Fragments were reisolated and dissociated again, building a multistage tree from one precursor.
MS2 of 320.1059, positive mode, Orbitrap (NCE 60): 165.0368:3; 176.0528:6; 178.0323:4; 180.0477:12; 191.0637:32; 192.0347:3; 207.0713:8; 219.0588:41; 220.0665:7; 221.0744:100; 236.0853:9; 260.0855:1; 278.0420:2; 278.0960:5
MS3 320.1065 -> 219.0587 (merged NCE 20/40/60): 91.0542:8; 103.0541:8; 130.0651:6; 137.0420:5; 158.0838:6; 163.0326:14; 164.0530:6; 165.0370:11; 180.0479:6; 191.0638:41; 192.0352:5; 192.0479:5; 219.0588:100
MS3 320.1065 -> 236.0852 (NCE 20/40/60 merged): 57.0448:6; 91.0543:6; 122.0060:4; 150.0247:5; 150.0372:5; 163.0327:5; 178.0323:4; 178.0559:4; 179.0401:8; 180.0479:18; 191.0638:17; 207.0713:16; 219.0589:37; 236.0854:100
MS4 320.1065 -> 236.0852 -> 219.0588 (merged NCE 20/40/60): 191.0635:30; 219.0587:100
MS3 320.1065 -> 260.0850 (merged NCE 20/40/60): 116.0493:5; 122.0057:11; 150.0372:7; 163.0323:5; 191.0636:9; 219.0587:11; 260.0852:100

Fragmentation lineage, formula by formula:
C15H18N3O3S+ -(C4H7NO2)-> C11H11N2OS+
C15H18N3O3S+ -(C4H4O2)-> C11H14N3OS+ -(H3N)-> C11H11N2OS+
C15H18N3O3S+ -(C2H4O2)-> C13H14N3OS+
ADDUCT	[M+H]+
FORMULA	C15H17N3O3S
SMILES	CC(=O)N(C(C)=O)n1c(C)nc2sc3c(c2c1=O)CCCC3
